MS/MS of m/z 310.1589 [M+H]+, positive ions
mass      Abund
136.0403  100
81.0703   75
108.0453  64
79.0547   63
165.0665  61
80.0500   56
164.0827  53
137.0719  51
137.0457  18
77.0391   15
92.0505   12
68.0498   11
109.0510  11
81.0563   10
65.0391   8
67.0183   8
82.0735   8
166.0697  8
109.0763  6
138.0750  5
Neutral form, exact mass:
309.1511
Which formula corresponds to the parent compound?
C15H23N3O2S
Note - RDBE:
6
Proposed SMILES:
CSC1CCCC(NC(=O)c2c(C)c(C)nn(C)c2=O)C1
Instrument:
Bruker timsTOF Pro 2
Energy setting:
60 eV
CCS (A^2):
175.4
